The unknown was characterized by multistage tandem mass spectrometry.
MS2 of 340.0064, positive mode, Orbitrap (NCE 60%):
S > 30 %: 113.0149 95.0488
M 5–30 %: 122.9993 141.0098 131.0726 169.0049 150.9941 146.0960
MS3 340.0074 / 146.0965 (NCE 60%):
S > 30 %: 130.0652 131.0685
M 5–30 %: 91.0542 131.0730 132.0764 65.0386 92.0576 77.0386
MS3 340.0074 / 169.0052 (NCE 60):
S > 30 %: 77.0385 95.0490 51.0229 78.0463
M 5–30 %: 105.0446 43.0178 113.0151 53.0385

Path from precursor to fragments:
C11H15ClNO5S2+, minus C3H9NO3S2 gives C8H6ClO2+
1. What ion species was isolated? [M+H]+
2. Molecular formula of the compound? C11H14ClNO5S2
3. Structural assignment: Cc1c(C(=O)O)cc(Cl)cc1S(=O)(=O)NCC[S+](C)[O-]
4. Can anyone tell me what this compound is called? 5-chloro-3-[(2-methanesulfinylethyl)sulfamoyl]-2-methylbenzoic acid
